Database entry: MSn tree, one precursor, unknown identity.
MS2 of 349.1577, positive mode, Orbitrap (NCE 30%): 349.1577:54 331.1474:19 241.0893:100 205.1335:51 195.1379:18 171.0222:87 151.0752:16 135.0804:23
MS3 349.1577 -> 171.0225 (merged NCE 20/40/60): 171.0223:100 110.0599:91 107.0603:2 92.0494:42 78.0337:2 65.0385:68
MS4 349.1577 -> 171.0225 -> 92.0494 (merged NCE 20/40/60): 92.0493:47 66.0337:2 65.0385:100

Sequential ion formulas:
C18H25N2O3S+ -(C12H18O)-> C6H7N2O2S+ -(HNO2S)-> C6H6N+
Adduct	[M+H]+
Formula	C18H24N2O3S
Name	3-isopropyl-4-propoxy-N-(2-pyridinylmethyl)benzenesulfonamide
Smiles	c1(OCCC)ccc(S(=O)(=O)NCc2ccccn2)cc1C(C)C
